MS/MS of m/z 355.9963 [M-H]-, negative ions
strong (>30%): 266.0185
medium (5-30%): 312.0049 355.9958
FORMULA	C14H16BrNO3S
PRECURSOR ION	C14H15BrNO3S-
FRAGMENTS	312.0049 C13H15BrNOS-, 266.0185 C12H13BrNO-
GROUPS	carboxylic acid, amide, thioether, benzene ring, aryl bromide
SMILES	O=C(O)C1(NC(=O)CCc2cccc(Br)c2)CCSC1
INSTRUMENT	Bruker timsTOF Pro 2
COLLISION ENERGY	20 eV
CCS	254.1
